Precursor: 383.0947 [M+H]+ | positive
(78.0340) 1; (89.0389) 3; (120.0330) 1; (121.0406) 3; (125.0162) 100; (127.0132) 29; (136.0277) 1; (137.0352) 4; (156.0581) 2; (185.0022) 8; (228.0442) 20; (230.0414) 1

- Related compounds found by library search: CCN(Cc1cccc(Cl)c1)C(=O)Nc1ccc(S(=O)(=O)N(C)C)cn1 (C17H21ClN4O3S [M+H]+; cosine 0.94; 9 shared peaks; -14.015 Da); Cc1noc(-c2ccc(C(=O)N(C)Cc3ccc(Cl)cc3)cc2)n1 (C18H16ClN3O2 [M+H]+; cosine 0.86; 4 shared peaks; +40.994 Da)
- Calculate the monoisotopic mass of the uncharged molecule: 382.0866
- From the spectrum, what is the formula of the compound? C16H19ClN4O3S
- Top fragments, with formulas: 185.0022 C6H5N2O3S+; 125.0162 C5H5N2S+
- Moieties: sulfonamide; urea; benzene ring; pyridine; aryl chloride
- What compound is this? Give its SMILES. CN(Cc1cccc(Cl)c1)C(=O)Nc1ccc(S(=O)(=O)N(C)C)cn1
- Instrument: Bruker timsTOF Pro 2
- Energy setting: 40 eV
- Collision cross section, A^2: 191.3
